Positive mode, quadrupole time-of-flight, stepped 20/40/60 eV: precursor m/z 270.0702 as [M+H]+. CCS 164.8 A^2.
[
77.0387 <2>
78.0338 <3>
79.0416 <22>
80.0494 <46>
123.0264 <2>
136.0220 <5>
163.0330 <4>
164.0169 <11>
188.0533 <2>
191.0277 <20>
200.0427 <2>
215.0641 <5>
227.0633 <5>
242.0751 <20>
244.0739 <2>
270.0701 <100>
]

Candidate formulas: C10H14ClF2NO3 (-0.4 ppm), C14H11N3OS (+2.4 ppm), C8H13F2N3O3S (-6.1 ppm), C16H12ClNO (+8.1 ppm), C7H8FN9S (+8.1 ppm); 29 CHNOPSFCl formulas within 10 ppm
What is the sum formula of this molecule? C14H11N3OS
Elemental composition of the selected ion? C14H12N3OS+
Peak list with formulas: 191.0277 C9H7N2OS+, 80.0494 C5H6N+, 79.0416 C5H5N+
Identify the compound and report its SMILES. Cc1ccc2nc(NC(=O)c3ccncc3)sc2c1
